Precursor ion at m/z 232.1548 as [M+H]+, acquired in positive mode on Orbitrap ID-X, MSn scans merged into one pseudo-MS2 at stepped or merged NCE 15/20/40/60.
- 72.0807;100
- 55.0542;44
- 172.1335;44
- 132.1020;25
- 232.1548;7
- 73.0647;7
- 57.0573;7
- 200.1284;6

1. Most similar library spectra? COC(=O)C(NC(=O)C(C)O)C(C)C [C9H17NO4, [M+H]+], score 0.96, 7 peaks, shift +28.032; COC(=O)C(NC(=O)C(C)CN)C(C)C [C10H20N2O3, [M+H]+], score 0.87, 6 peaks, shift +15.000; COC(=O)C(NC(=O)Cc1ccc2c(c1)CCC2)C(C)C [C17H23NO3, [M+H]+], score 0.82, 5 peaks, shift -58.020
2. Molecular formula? C11H21NO4
3. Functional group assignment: ester, amide, alcohol, methoxy
4. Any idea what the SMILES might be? COC(=O)C(NC(=O)C(O)C(C)C)C(C)C
